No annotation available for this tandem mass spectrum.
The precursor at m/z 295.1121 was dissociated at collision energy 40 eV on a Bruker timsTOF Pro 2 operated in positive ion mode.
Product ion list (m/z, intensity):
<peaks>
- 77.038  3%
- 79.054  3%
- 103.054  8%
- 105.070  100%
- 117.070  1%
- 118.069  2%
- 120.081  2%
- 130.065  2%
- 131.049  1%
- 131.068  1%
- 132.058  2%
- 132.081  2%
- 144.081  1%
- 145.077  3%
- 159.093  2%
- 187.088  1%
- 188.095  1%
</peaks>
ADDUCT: [M+H]+
FORMULA: C14H18N2O3S
GROUPS: methoxy; benzene ring
SMILES: COCCS(=O)Cc1noc(Cc2ccccc2C)n1
NAME: 3-[(2-methoxyethanesulfinyl)methyl]-5-[(2-methylphenyl)methyl]-1,2,4-oxadiazole
